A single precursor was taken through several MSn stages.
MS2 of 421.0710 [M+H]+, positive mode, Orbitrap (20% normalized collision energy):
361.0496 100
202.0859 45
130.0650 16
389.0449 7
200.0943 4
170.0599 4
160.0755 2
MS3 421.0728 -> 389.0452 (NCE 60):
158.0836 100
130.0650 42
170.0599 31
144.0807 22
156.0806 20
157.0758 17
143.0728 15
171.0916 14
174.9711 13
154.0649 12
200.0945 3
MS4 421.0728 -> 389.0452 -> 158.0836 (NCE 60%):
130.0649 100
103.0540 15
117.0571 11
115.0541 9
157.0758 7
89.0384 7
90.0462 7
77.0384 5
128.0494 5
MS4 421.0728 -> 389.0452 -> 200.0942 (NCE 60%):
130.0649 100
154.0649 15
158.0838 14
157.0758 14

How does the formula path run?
C20H19Cl2N2O4+ -(CH4O)-> C19H15Cl2N2O3+ -(C9H5Cl2O3)-> C10H10N2+
C20H19Cl2N2O4+ -(CH4O)-> C19H15Cl2N2O3+ -(C7H3Cl2O2)-> C12H12N2O+
Formula	C20H18Cl2N2O4
Smiles	COC(=O)C(Cc1c[nH]c2ccccc12)NC(=O)COc1ccc(Cl)cc1Cl
